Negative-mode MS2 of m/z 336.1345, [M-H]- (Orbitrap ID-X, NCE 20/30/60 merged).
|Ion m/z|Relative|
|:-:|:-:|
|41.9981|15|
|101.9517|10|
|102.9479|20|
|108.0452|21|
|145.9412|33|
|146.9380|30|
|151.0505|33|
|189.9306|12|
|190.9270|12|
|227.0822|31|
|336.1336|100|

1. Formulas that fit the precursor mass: C7H19F4N9S (-0.7 ppm), C12H16FN9O2 (+2.0 ppm), C19H19N3O3 (-2.6 ppm), C10H21FN7O3P (-2.9 ppm), C13H24ClN3O5 (+3.9 ppm); 25 CHNOPSFCl formulas within 5 ppm
2. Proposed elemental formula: C19H19N3O3
3. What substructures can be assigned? amide, benzene ring, pyridine
4. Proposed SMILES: Cc1ccc(-c2nc(CCNC(=O)c3ccc(=O)n(C)c3)co2)cc1
